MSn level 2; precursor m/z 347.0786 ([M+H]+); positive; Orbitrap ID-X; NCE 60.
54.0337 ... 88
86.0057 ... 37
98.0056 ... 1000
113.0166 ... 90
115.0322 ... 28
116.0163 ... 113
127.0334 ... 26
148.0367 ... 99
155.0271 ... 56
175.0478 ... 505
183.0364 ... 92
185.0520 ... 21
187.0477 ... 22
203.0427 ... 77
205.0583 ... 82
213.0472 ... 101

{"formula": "C13H13F3N4O2S", "fragments": "213.0472 C9H7F2N2O2+; 205.0583 C8H8F3N2O+; 203.0427 C8H6F3N2O+; 183.0364 C8H5F2N2O+; 175.0478 C7H6F3N2+; 113.0166 C4H5N2S+; 98.0056 C4H4NS+; 54.0337 C3H4N+", "smiles": "O=C(Cn1nc(C(F)(F)F)c2c1CCOC2)NCc1nccs1"}
